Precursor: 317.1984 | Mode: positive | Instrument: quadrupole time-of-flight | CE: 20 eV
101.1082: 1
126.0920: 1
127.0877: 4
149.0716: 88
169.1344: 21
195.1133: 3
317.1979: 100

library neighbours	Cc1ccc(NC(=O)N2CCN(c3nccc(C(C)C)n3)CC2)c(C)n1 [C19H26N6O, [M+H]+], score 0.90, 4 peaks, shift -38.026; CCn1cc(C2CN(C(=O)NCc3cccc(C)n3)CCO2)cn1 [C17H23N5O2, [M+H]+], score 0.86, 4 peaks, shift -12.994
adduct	[M+H]+
formula	C17H24N4O2
precursor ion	C17H25N4O2+
smiles	Cc1ccc(NC(=O)N2CCCN(C(=O)C3CC3)CC2)c(C)n1
